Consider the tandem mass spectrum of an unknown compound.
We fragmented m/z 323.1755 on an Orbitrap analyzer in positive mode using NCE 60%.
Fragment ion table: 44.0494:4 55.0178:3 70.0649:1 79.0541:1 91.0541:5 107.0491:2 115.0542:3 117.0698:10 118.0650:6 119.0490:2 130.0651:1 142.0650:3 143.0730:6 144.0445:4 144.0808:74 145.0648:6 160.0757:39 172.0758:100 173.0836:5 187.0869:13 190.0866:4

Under [M+H]+, neutral M equals 323.1755 - 1.0073 = 322.1682 Da.
How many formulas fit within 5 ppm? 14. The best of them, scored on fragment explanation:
C11H24FN6O2P 0.0 ppm, 51%
C20H22N2O2 +0.3 ppm, 100%
C15H23ClN6 +3.0 ppm, 81%
C17H23FN2O3 -3.3 ppm, 100%
Tied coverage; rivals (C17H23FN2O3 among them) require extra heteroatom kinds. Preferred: C20H22N2O2, +0.3 ppm, RDBE 11.
Identify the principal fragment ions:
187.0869 C11H11N2O+, loss of C9H12O
172.0758 C11H10NO+, loss of C9H13NO
160.0757 C10H10NO+, loss of C10H13NO
145.0648 C10H9O+, loss of C10H14N2O
144.0808 C10H10N+, loss of C10H13NO2
143.0730 C10H9N+, loss of C10H14NO2
118.0650 C8H8N+, loss of C12H15NO2
117.0698 C9H9+, loss of C11H14N2O2
91.0541 C7H7+, loss of C13H16N2O2
Cleavage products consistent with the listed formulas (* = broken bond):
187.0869 *NCc1cc(=O)c2cc(C)ccc2[nH]1
172.0758 *Cc1cc(=O)c2cc(C)ccc2[nH]1
160.0757 *c1cc(=O)c2cc(C)ccc2[nH]1
Our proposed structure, Cc1ccc2[nH]c(CNCCCOc3ccccc3)cc(=O)c2c1, matches the formula C20H22N2O2.
